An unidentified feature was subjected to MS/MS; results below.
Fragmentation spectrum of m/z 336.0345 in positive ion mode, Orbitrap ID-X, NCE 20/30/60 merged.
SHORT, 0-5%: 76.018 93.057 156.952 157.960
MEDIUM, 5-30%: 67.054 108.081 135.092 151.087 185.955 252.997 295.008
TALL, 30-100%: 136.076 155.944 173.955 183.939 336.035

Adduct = [M+H]+
Formula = C14H14BrN3O2
Smiles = Cc1cc(C2CCCN2C(=O)c2cncc(Br)c2)on1
